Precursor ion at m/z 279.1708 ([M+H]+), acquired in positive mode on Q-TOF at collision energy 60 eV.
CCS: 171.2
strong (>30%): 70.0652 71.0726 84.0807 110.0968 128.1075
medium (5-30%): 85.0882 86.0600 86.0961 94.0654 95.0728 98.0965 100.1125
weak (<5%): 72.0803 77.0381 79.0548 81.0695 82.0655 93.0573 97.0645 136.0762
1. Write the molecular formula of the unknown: C15H22N2O3
2. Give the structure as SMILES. O=C(CN1CC(C)OC(C)C1)Nc1cccc(OC)c1
